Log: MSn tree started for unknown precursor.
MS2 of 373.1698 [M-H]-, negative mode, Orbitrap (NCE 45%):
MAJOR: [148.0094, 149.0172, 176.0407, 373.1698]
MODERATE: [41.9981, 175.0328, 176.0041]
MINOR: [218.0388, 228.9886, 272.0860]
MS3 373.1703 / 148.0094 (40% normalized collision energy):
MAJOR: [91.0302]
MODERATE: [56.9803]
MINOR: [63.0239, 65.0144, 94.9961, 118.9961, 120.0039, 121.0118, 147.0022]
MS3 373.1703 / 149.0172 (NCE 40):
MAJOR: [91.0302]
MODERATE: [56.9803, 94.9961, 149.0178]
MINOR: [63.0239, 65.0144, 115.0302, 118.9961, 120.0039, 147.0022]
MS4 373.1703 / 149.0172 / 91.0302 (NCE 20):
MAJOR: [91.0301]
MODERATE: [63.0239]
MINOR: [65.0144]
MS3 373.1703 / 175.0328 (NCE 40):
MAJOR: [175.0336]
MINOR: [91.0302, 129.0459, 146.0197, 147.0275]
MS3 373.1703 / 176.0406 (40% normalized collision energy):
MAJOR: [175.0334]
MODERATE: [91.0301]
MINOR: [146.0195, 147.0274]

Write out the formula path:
C19H25N4O2S-, minus C12H21N2O2 gives C7H4N2S-
C19H25N4O2S-, minus C12H20N2O2 gives C7H5N2S-, minus C2H2S gives C5H3N2-
Q: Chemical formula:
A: C19H26N4O2S
Q: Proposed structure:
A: CC(NC(=O)c1ccc(-c2ccn[nH]2)s1)C1(N2CCOCC2)CCCC1
